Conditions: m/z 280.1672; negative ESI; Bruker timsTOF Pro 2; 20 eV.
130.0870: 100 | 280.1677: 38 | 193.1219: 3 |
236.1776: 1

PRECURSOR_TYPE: [M-H]-
Formula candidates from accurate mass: C14H23N3O3 (+1.9 ppm), C12H20FN7 (-6.9 ppm), C14H26ClF2N (+8.2 ppm); 10 CHNOPSFCl formulas within 10 ppm
Anyone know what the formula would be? C14H23N3O3
Determine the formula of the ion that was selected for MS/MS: C14H22N3O3-
In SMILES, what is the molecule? c1cn(C(C)C)nc1CC(=O)NC(C(=O)O)C(C)CC
